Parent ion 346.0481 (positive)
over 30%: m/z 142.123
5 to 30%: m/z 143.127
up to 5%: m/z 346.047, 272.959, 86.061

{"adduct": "[M+H]+", "formula": "C14H20BrNO2S", "smiles": "CC(C)CNC(=O)CCCS(=O)c1ccc(Br)cc1", "instrument": "Bruker timsTOF Pro 2", "collision_energy": "20 eV", "ccs": "173.8"}
